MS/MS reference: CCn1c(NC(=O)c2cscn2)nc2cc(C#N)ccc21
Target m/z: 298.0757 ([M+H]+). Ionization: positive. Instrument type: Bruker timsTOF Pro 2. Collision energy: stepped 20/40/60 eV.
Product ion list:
{"data": [[83.9911, 11, "C3H2NS+"], [86.0069, 14, "C3H4NS+"], [111.9862, 59, "C4H2NOS+"], [157.0517, 2, "C8H5N4+"], [185.0469, 13, "C9H5N4O+"], [195.0678, 4, "C11H7N4+"], [213.0782, 16, "C11H9N4O+"], [298.0766, 100, "C14H12N5OS+"]]}
CCS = 169.1
